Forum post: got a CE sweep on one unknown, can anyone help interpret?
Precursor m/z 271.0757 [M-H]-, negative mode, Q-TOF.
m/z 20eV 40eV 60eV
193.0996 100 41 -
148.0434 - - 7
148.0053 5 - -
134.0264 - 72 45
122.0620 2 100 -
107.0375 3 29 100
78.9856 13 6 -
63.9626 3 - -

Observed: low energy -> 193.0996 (C10H13N2O2-) base peak; high energy -> 107.0375 (C6H5NO-) base peak.
1. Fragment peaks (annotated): 193.0996 C10H13N2O2-, 134.0264 C7H4NO2-, 122.0620 C7H8NO-, 107.0375 C6H5NO-, 78.9856 CH3O2S-
2. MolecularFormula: C11H16N2O4S
3. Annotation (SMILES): COc1cccc(NC(=O)CN(C)S(C)(=O)=O)c1
4. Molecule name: N-(3-methoxyphenyl)-2-(N-methylmethanesulfonamido)acetamide
